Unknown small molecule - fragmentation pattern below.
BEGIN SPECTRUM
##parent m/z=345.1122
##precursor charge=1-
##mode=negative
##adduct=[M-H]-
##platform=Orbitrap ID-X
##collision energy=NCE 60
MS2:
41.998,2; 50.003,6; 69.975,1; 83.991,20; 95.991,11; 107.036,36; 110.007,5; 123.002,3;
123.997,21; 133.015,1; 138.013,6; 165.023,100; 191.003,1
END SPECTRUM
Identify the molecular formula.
C15H18N6O2S
Structure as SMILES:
O=C1CCC(NC(=O)Nc2cn[nH]c2-c2nccs2)C2(CCC2)N1
